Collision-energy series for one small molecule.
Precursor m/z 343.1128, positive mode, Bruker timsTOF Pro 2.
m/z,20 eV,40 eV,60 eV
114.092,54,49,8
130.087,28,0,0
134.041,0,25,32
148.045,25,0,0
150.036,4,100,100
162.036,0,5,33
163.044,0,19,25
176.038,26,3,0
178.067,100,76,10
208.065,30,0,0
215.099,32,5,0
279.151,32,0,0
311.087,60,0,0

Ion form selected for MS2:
[M+H]+
Which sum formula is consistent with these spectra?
C15H19FN2O4S
Which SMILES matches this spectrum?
COCC1CC(OC)CN1S(=O)(=O)c1c[nH]c2cccc(F)c12
Name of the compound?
4-fluoro-3-{[(2S,4S)-4-methoxy-2-(methoxymethyl)pyrrolidin-1-yl]sulfonyl}-1H-indole
